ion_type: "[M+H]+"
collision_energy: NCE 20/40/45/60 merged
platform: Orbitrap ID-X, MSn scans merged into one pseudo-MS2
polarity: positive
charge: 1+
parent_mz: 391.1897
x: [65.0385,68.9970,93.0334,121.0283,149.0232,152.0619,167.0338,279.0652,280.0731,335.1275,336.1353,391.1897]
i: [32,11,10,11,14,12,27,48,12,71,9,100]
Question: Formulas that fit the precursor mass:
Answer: C17H30N2O6S (-0.1 ppm), C25H26O4 (-1.8 ppm), C18H23FN6O3 (+2.2 ppm); 53 CHNOPSFCl formulas within 5 ppm
Question: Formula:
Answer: C25H26O4
Question: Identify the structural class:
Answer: Phenylpropanoids and polyketides > Flavonoids
Question: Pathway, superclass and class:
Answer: Shikimates and Phenylpropanoids; Flavonoids; Flavones
Question: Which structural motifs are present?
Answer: phenol, benzene ring, prenyl
Question: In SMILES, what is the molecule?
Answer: CC(C)=CCc1cc(-c2cc(=O)c3cc(CC=C(C)C)c(O)cc3o2)ccc1O
Question: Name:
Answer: Licoflavone B
Question: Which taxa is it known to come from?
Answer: Glycyrrhiza inflata, Glycyrrhiza glabra
